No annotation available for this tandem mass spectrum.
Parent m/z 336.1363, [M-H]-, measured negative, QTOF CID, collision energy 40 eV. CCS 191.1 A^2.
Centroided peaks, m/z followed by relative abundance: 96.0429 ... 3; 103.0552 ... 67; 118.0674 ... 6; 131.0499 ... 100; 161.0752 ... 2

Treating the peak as [M-H]- leaves a neutral of 336.1363 + 1.0073 = 337.1436 Da.
Neutral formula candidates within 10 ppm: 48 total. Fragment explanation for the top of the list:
C16H20FN3O4 -0.6 ppm, 100%
C19H19N3O3 +2.8 ppm, 100%
C9H17F2N9O3 +4.0 ppm, 100%
Candidate C19H19N3O3 preferred (+2.8 ppm, RDBE 12); candidates such as C16H20FN3O4 achieve the same coverage only with more heteroatom kinds.
Fragment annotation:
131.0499 C9H7O-, loss of C10H11N3O2
118.0674 C8H8N-, loss of C11H10N2O3
103.0552 C8H7-, loss of C11H11N3O3
Answer: C19H19N3O3, Cc1c(C(=O)NC(C)c2ccc(NC(N)=O)cc2)oc2ccccc12
